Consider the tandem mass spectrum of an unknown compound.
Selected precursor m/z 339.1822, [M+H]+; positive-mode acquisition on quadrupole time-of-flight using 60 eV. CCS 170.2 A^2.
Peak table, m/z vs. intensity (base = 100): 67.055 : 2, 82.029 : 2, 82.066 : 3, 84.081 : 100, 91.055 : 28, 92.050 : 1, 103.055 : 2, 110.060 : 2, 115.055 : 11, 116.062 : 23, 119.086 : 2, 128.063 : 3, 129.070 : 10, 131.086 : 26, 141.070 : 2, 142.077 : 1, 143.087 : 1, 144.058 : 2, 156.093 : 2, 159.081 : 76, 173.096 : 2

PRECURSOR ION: C19H23N4O2+
FRAGMENTS: 159.081 C11H11O+; 131.086 C10H11+; 116.062 C9H8+; 115.055 C9H7+; 84.081 C5H10N+
FORMULA: C19H22N4O2
SMILES: Cc1ccc2c(CC(=O)N3CCCC(n4cncn4)C3)coc2c1C
